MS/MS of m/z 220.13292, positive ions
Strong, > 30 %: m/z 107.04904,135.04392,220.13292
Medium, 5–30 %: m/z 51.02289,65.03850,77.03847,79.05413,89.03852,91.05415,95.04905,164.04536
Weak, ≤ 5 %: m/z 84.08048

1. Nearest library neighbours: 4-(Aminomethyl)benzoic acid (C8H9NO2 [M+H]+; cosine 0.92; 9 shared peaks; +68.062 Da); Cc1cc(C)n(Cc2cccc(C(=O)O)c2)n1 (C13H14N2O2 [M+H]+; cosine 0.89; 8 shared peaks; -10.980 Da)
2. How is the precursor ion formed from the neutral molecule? [M+H]+
3. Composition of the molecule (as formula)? C13H17NO2
4. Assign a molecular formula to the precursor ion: C13H18NO2+
5. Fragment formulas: 135.04392 C8H7O2+, 107.04904 C7H7O+, 95.04905 C6H7O+, 77.03847 C6H5+, 51.02289 C4H3+
6. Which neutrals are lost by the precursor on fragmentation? C5H11N (piperidine) to 135.04392
7. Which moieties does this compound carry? carboxylic acid, tertiary amine, benzene ring, piperidine
8. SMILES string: OC(=O)c1cccc(CN2CCCCC2)c1
9. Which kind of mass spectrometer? Orbitrap ID-X, MSn scans merged into one pseudo-MS2
10. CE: stepped or merged NCE 20/40/45/60
